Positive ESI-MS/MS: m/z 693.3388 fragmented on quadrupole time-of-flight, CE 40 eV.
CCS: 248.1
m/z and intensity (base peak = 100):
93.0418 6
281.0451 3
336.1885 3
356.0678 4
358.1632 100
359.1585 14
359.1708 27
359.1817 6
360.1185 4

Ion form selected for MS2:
[2M+Na]+
Neutral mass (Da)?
335.1746
What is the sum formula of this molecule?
C19H21N5O
For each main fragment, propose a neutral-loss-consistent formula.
358.1632 C19H21N5NaO+
Q: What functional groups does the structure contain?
amide, benzene ring, piperidine, pyrazole
Give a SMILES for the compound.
O=C(Cc1ccc(-n2cccn2)cc1)N1CCCC(n2cccn2)C1
